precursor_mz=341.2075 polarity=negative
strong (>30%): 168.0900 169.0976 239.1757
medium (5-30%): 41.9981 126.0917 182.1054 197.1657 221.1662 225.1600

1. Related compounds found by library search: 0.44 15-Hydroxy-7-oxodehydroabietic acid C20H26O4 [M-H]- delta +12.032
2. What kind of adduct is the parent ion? [M-H]-
3. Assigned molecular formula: C17H30N2O5
4. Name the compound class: Organoheterocyclic compounds > Epoxides > Oxirane carboxylic acids and derivatives
5. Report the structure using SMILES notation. CCOC(=O)C1OC1C(=O)NC(CC(C)C)C(=O)NCCC(C)C
6. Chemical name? Aloxistatin
7. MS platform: Orbitrap ID-X
8. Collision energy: NCE 30
